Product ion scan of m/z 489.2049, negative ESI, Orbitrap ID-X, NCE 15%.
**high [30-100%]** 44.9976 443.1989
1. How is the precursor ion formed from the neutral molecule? [M+HCOO]-
2. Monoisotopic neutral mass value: 444.2061
3. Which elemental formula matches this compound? C24H29FN2O5
4. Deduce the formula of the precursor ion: C25H30FN2O7-
5. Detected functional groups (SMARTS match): amide, methoxy, benzene ring, piperidine, aryl fluoride
6. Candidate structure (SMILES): COc1cc(C(=O)N2CCCC(C)(C(=O)NCc3ccc(F)cc3)C2)cc(OC)c1OC
